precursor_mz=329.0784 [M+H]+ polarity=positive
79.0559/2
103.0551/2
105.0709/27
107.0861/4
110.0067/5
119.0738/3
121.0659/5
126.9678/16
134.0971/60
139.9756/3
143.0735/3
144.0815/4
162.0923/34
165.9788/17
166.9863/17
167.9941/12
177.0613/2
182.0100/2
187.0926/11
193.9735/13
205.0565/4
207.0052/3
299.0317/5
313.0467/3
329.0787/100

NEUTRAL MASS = 328.0704
FORMULA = C17H16N2OS2
RDBE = 11
SMILES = Cc1cccc(N(C)C(=O)c2cnc(-c3ccsc3)s2)c1C
NAME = N-(2,3-dimethylphenyl)-N-methyl-2-(thiophen-3-yl)-1,3-thiazole-5-carboxamide
INSTRUMENT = Bruker timsTOF Pro 2
COLLISION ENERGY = 40 eV
CCS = 176.6
